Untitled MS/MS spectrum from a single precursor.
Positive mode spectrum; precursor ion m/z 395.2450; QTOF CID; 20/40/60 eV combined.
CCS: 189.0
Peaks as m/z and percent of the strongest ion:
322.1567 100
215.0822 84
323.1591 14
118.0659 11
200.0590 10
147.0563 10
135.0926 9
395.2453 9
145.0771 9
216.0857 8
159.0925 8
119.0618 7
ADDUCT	[M+H]+
FORMULA	C23H30N4O2
SMILES	CCN(CC)Cc1ccccc1NCC(=O)N1c2ccccc2NC(=O)CC1C
